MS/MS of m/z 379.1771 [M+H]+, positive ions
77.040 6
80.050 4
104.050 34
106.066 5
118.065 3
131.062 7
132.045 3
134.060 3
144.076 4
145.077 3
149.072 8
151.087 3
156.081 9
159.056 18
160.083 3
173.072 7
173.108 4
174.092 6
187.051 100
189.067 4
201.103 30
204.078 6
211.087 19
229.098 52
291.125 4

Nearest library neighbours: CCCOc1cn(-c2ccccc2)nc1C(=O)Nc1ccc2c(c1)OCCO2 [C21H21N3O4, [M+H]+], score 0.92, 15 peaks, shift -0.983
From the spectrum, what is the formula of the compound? C21H22N4O3
Main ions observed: 229.098 C13H13N2O2+; 211.087 C13H11N2O+; 201.103 C12H13N2O+; 187.051 C10H7N2O2+; 159.056 C9H7N2O+; 149.072 C8H9N2O+; 131.062 C8H7N2+; 104.050 C7H6N+
Structure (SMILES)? CCCOc1cn(-c2ccccc2)nc1C(=O)N1CCOc2ncc(C)cc21
Instrument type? Bruker timsTOF Pro 2
Which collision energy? 40 eV
Collision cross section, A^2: 199.1
